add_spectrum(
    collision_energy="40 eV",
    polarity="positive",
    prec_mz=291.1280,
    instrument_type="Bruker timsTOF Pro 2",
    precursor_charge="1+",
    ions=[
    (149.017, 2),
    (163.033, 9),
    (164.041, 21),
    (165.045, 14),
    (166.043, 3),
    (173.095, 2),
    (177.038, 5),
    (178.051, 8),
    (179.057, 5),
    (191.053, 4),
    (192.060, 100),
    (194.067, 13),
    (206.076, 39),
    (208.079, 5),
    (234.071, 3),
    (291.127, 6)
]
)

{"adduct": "[M+H]+", "neutral_mass": "290.1201", "precursor_ion": "C14H19N4OS+", "formula": "C14H18N4OS", "rdbe": "8", "smiles": "CCc1cc2c(N(C)CC(=O)NC3CC3)ncnc2s1"}
